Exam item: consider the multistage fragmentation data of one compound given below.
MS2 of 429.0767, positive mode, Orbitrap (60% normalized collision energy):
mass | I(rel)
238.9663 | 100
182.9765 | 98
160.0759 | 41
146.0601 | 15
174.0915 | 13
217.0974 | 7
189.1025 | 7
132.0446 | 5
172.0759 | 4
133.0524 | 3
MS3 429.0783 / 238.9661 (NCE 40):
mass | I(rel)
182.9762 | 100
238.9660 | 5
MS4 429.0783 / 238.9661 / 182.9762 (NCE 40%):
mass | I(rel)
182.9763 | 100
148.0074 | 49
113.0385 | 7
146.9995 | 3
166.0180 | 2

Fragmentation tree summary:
C22H19Cl2N2O3+, minus C11H14N2O gives C11H5Cl2O2+, minus C2O2 gives C9H5Cl2+
Adduct	[M+H]+
Formula	C22H18Cl2N2O3
Smiles	O=C(c1ccc(-c2c(Cl)cccc2Cl)o1)N1CC2CC(C1)c1cccc(=O)n1C2
